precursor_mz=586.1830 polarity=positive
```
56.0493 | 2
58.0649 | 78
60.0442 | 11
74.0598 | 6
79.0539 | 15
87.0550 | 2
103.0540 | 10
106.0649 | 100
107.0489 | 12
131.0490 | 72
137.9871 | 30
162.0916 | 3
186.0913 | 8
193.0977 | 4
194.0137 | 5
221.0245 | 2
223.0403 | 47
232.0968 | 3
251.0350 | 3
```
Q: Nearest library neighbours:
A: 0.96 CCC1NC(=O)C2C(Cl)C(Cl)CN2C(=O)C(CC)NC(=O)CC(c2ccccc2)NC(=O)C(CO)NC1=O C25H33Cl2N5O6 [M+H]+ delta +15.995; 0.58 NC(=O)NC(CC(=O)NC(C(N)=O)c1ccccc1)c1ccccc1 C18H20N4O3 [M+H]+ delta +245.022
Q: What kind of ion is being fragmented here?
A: [M+H]+
Q: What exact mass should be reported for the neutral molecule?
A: 585.1757
Q: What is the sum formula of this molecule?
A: C25H33Cl2N5O7
Q: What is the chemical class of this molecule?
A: Hybrid peptides
Q: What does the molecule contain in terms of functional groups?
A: lactam; alcohol; benzene ring; pyrrolidine
Q: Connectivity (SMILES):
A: CCC1NC(=O)C2C(Cl)C(Cl)CN2C(=O)C(C(C)O)NC(=O)CC(c2ccccc2)NC(=O)C(CO)NC1=O
Q: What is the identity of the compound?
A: Astin A
Q: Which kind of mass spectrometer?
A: Orbitrap ID-X
Q: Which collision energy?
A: NCE 60%
